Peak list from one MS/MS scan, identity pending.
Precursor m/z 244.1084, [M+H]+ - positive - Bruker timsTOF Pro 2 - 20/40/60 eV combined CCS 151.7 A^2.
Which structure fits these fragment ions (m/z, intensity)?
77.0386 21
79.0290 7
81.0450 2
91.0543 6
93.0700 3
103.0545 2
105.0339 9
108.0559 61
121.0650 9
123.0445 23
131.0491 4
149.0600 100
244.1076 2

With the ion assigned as [M+H]+, the free molecule has mass 244.1084 - 1.0073 = 243.1011.
Accurate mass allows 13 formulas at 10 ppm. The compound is C13H13N3O2 (+1.4 ppm, 9 rings plus double bonds).
Fragment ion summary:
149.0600 C9H9O2+, loss of C4H5N3
123.0445 C7H7O2+, loss of C6H7N3
121.0650 C8H9O+, loss of C5H5N3O
108.0559 C5H6N3+, loss of C8H8O2
105.0339 C7H5O+, loss of C6H9N3O
79.0290 C4H3N2+, loss of C9H11NO2
77.0386 C6H5+, loss of C7H9N3O2; phenyl
Substructures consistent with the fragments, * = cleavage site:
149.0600 *Cc1ccc2c(c1)OCCO2
108.0559 *CNc1ncccn1
79.0290 *c1ncccn1
Compound: N-[(2,3-dihydro-1,4-benzodioxin-6-yl)methyl]pyrimidin-2-amine. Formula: C13H13N3O2. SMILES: c1cnc(NCc2ccc3c(c2)OCCO3)nc1.
